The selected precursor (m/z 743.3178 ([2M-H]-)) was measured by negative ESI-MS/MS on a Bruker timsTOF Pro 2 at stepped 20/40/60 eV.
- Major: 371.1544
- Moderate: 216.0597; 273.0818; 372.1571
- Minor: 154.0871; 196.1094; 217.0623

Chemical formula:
C19H24N4O2S
What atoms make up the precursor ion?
C38H47N8O4S2-
Fragmentation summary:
371.1544 C19H23N4O2S-, 273.0818 C13H13N4OS-
What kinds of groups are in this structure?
amide; benzene ring
Compound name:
4-methyl-N-({[5-(1-phenylcyclopropyl)-1,3,4-thiadiazol-2-yl]carbamoyl}methyl)pentanamide
Give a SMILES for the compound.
CC(C)CCC(=O)NCC(=O)Nc1nnc(C2(c3ccccc3)CC2)s1
